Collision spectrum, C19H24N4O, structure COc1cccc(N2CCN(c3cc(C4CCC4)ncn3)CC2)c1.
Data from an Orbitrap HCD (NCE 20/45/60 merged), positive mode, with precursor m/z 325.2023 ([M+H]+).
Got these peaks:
107.0598 6 C6H7N2+
121.0754 5 C7H9N2+
134.0708 7 C7H8N3+
148.0755 4 C9H10NO+
148.0865 34 C8H10N3+
150.0908 3 C9H12NO+
174.1023 6 C10H12N3+
229.1449 3 C13H17N4+
297.1712 74 C17H21N4O+
325.2025 100 C19H25N4O+
